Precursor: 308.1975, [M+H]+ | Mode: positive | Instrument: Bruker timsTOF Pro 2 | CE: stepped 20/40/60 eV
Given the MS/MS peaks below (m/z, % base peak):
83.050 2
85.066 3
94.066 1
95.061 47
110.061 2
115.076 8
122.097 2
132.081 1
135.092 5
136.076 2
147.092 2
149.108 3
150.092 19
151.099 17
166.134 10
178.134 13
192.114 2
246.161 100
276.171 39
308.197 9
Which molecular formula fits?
C16H25N3O3
Candidate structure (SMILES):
COC1(C(=O)N2CCC(Cc3cnn(C)c3)C2)CCOCC1
